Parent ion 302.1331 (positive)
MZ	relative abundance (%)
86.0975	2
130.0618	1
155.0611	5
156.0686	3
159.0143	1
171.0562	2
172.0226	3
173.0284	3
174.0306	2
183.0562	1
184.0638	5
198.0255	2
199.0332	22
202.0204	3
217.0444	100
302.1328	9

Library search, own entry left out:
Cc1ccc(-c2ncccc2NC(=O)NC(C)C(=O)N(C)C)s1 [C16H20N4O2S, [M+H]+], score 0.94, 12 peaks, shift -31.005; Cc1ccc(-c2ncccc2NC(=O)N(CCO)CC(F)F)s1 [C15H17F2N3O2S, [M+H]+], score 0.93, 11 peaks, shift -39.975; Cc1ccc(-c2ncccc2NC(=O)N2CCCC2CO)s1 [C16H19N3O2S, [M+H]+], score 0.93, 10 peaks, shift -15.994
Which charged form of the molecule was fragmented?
[M+H]+
Give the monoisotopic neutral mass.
301.1249
Formula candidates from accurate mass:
C16H19N3OS (+3.1 ppm), C8H15F4N7O (-5.3 ppm), C17H20NO2P (+8.8 ppm), C8H18ClF2N7O (+9.6 ppm); 31 CHNOPSFCl formulas within 10 ppm
State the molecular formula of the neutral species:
C16H19N3OS
Which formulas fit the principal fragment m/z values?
217.0444 C11H9N2OS+, 202.0204 C10H6N2OS+, 199.0332 C11H7N2S+, 173.0284 C10H7NS+, 172.0226 C10H6NS+
Annotated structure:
CCN(C(=O)Nc1cccnc1-c1ccc(C)s1)C1CC1
Compound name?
3-cyclopropyl-3-ethyl-1-[2-(5-methylthiophen-2-yl)pyridin-3-yl]urea
Instrument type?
Bruker timsTOF Pro 2
CE:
20/40/60 eV combined
Collision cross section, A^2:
170.2
